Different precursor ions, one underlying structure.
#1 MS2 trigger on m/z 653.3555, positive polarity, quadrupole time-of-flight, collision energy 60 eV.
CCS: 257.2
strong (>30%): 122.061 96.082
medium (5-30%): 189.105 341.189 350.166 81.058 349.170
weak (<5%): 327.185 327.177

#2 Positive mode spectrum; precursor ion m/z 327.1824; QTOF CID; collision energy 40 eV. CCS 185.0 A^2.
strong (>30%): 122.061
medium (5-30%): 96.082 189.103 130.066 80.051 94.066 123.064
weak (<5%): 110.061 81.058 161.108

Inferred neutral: 326.1741 from 653.3555 as [2M+H]+, 326.1751 from 327.1824 as [M+H]+
formula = C18H22N4O2
fragments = from the [M+H]+ precursor, 189.103 C11H13N2O+; 130.066 C9H8N+; 122.061 C7H8NO+; 96.082 C6H10N+; 80.051 C5H6N+
smiles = C1(=O)CC(CNC(=O)c2c(C)ccn2C)C(c2ccncc2)N1C
